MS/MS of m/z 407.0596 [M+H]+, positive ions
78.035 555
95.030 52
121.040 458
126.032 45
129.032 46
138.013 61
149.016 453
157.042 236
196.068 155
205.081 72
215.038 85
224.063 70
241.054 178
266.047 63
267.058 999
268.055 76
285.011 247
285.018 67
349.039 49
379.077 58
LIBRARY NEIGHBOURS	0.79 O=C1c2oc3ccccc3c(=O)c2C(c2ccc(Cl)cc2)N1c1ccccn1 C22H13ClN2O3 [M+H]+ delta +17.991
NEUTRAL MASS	406.0520
CANDIDATE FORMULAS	C22H12ClFN2O3 (+0.7 ppm), C12H7FN10O6 (-2.7 ppm), C19H19Cl2F3S (-3.3 ppm), C18H16FN2O4PS (-7.2 ppm), C19H13ClF6O (-8.8 ppm); 275 CHNOPSFCl formulas within 10 ppm
FORMULA	C22H12ClFN2O3
PRECURSOR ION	C22H13ClFN2O3+
FRAGMENTS	285.011 C16H7ClFO2+; 129.032 C9H5O+; 121.040 C6H5N2O+
SMILES	O=C1c2oc3ccc(F)cc3c(=O)c2C(c2ccc(Cl)cc2)N1c1ccccn1
INSTRUMENT	Bruker timsTOF Pro 2
COLLISION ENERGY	60 eV
CCS	191.5
